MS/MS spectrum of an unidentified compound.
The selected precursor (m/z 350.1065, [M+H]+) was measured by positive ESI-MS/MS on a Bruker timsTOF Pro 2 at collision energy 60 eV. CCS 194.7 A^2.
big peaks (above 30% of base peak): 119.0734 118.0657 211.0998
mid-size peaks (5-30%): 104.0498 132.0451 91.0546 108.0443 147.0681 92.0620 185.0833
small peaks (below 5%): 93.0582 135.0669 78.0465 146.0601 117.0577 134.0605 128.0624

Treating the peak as [M+H]+ leaves a neutral of 350.1065 - 1.0073 = 349.0992 Da.
Of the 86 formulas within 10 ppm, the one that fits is C17H19NO5S (+2.4 ppm, RDBE 9).
Explained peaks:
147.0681 C9H9NO+, loss of C8H11O4S
132.0451 C8H6NO+, loss of C9H14O4S
119.0734 C8H9N+, loss of C9H11O5S
118.0657 C8H8N+, loss of C9H12O5S
108.0443 C6H6NO+, loss of C11H14O4S
104.0498 C7H6N+, loss of C10H14O5S
93.0582 C6H7N+, loss of C11H13O5S
78.0465 C6H6+, loss of C11H14NO5S
Interpreted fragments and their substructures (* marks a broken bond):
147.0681 *c1ccc(NC(=O)C(*)C)cc1
108.0443 *Nc1ccc(O*)cc1
93.0582 *Nc1ccc(*)cc1
Thus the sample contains N-[4-(4-methanesulfonylphenoxy)phenyl]-2-methoxypropanamide (C17H19NO5S), drawn as COC(C)C(=O)Nc1ccc(Oc2ccc(S(C)(=O)=O)cc2)cc1.
